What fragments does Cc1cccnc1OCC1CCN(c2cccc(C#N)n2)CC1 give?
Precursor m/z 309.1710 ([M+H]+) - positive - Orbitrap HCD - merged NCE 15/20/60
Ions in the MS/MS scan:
M/Z,abundance [%],Ion
69.070,7,C5H9+
81.070,3,C6H9+
121.040,3,
132.056,27,C7H6N3+
146.071,7,C8H8N3+
158.071,3,C9H8N3+
172.087,5,C10H10N3+
200.118,100,C12H14N3+
